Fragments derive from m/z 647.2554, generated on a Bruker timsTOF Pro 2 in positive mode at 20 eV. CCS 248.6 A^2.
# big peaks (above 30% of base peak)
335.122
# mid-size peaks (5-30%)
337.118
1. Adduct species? [2M+Na]+
2. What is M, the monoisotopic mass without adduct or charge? 312.1319
3. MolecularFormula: C12H22F2N2O3S
4. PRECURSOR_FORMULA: C24H44F4N4NaO6S2+
